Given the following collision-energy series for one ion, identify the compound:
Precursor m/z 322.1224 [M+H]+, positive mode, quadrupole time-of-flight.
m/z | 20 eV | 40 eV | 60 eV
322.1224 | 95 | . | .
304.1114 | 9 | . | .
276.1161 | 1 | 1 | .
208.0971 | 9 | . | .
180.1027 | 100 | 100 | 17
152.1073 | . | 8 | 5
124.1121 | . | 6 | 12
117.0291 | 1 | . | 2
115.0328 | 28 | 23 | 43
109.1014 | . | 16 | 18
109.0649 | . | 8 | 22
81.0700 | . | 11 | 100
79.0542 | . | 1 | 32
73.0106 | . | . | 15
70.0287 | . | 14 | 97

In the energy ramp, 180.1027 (C10H14NO2+) starts as the base peak and 81.0700 (C6H9+) ends as it.
Q: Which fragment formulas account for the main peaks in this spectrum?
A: 180.1027 C10H14NO2+; 124.1121 C8H14N+; 115.0328 C4H7N2S+; 109.0649 C7H9O+; 81.0700 C6H9+; 79.0542 C6H7+; 70.0287 C3H4NO+
Q: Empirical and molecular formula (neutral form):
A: C15H19N3O3S
Q: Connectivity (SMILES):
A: Cc1cnc(NC(=O)C(C)N2C(=O)C3CCCCC3C2=O)s1
